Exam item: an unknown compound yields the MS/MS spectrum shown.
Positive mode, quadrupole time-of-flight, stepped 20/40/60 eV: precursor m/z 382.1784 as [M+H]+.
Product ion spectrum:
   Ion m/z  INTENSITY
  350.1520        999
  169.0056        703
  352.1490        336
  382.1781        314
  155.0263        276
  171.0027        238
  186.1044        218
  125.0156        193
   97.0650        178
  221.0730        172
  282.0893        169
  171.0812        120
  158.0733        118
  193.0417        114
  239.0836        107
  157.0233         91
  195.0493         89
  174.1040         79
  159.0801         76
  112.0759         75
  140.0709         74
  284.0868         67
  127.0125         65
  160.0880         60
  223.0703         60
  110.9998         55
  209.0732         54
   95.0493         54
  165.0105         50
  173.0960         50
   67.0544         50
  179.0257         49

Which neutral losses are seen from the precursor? CH4O (methanol) to 350.1520
Best-fit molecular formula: C20H28ClNO4
Elucidated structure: COc1ccc(Cl)cc1C1(CNC(=O)CC2(OC)CCC2)CCOCC1
